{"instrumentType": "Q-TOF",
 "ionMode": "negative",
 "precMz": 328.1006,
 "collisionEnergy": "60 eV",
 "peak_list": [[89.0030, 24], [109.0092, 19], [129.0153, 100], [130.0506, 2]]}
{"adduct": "[M-H]-", "formula": "C15H17F2NO5", "groups": "carboxylic acid; amide; benzene ring; morpholine; aryl fluoride", "smiles": "O=C(O)C1COCCN1C(=O)CCCOc1ccc(F)cc1F"}
